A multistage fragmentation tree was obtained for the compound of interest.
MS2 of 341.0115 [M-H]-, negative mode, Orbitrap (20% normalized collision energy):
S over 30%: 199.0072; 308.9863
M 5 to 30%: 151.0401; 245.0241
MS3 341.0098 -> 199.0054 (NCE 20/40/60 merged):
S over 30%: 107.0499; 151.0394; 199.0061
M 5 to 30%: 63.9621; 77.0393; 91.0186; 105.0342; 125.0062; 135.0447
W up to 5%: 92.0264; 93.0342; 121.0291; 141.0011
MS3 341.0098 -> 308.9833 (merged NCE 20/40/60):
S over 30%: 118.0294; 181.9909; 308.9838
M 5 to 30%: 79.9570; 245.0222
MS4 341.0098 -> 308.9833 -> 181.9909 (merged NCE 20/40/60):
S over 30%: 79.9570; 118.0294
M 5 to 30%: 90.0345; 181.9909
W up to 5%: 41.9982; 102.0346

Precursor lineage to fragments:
C12H10ClN4O4S- -(CH4O)-> C11H6ClN4O3S- -(C4H2ClN3)-> C7H4NO3S-
Q: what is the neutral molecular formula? C12H11ClN4O4S
Which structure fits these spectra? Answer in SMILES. COC(=O)c1ccccc1S(=O)(=O)NNc1ccc(Cl)nn1
